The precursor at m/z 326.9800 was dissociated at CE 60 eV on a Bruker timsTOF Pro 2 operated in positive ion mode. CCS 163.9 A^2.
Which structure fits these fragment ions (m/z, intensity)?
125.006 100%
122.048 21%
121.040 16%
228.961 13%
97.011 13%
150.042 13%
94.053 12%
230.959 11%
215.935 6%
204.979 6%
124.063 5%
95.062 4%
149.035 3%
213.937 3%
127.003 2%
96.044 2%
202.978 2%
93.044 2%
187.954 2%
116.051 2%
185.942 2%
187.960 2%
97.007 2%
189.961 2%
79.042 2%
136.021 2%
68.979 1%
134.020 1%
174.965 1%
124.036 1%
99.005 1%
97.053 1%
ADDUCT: [M+H]+
NEUTRAL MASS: 325.9725
FORMULA: C12H11BrN2O2S
RDBE: 8
GROUPS: amide; pyridine; thiophene; aryl bromide
SMILES: Cc1ccc(C(=O)Nc2cc(Br)c(=O)n(C)c2)s1
